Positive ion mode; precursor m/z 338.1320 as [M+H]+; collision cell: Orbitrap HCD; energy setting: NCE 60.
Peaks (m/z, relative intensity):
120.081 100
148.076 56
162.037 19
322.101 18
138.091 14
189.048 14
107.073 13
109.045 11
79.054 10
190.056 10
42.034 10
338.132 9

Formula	C19H19N3OS
Smiles	CN(C)c1cccc(C(=O)NCc2ccnc(-c3ccsc3)c2)c1
